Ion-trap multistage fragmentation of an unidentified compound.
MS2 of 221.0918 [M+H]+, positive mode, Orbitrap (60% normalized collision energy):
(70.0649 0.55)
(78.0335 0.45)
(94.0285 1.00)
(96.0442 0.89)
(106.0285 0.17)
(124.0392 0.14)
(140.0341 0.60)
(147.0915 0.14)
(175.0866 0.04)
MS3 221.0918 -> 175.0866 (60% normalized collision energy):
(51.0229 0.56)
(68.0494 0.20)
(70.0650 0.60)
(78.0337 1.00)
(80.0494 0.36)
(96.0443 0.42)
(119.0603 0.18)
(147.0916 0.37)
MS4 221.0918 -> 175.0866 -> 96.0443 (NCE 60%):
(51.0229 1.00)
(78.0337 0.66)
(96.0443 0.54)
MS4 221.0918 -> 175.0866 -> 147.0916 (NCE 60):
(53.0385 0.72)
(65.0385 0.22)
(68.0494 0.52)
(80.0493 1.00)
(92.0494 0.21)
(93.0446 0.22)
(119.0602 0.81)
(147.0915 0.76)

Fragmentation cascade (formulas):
C11H13N2O3+ -(CH2O2)-> C10H11N2O+ -(C5H5N)-> C5H6NO+
C11H13N2O3+ -(CH2O2)-> C10H11N2O+ -(CO)-> C9H11N2+
FORMULA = C11H12N2O3
SMILES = OC(=O)c1cccc(C(=O)N2CCCC2)n1
